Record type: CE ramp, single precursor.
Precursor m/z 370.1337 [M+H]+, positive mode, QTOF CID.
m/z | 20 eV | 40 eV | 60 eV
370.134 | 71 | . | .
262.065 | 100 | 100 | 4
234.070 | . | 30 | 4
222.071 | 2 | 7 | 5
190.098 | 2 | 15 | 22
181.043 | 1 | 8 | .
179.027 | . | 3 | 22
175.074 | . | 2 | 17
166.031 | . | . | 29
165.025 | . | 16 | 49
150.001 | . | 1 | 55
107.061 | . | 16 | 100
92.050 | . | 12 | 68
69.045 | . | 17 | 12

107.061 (C6H7N2+) becomes the base peak at high energy, while 262.065 (C12H12N3O2S+) holds that role at low energy.
Question: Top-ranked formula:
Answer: C18H19N5O2S
Question: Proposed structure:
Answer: COc1ccc(-n2c(C)nnc2SCC(=O)NCc2cccnc2)cc1
